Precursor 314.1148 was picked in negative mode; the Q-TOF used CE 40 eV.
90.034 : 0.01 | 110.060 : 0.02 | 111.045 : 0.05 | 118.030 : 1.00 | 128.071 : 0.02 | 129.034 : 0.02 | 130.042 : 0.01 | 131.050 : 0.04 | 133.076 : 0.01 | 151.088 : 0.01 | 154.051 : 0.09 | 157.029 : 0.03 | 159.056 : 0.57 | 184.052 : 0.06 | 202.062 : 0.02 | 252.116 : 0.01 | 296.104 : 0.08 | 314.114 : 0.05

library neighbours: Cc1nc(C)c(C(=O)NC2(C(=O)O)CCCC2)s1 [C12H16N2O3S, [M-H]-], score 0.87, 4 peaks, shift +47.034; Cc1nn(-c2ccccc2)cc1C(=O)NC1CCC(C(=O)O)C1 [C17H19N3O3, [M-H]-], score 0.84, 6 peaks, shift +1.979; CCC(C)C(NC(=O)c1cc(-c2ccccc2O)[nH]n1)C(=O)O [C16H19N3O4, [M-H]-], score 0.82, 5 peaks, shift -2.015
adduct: [M-H]-
neutral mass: 315.1219
formula: C16H17N3O4
groups: carboxylic acid; amide; phenol; benzene ring; pyrazole
smiles: O=C(NC1CCC(C(=O)O)C1)c1cc(-c2ccccc2O)[nH]n1
